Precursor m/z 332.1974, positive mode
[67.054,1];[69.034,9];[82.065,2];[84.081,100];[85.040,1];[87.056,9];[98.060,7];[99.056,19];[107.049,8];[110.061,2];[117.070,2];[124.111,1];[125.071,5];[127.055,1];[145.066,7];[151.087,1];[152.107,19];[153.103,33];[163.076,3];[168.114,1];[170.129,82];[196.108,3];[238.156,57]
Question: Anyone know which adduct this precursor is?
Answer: [M+H]+
Question: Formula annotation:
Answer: C18H25N3O3
Question: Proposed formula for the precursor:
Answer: C18H26N3O3+
Question: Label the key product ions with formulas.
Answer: 238.156 C12H20N3O2+, 170.129 C8H16N3O+, 153.103 C8H13N2O+, 152.107 C9H14NO+, 99.056 C4H7N2O+, 87.056 C3H7N2O+, 84.081 C5H10N+, 69.034 C4H5O+
Question: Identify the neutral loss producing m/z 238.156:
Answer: C6H6O
Question: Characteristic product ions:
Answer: 84.081 = tetrahydropyridinium (piperidine type)
Question: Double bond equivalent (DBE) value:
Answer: 8
Question: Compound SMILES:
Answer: O=C(CCCOc1ccccc1)N1CCCC(N2CCNC2=O)C1
Question: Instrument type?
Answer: Bruker timsTOF Pro 2
Question: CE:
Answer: 40 eV
Question: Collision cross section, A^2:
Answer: 170.3
